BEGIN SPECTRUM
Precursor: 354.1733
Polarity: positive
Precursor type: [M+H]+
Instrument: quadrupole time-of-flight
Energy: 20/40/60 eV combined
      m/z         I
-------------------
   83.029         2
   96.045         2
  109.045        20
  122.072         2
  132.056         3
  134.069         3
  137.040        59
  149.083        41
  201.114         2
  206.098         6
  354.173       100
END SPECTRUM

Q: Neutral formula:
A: C19H20FN5O
Q: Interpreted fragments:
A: 206.098 C12H13FNO+; 137.040 C8H6FO+; 109.045 C7H6F+
Q: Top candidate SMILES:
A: Cc1cn2nc(NC3CCN(C(=O)c4ccc(F)c(C)c4)C3)ccc2n1
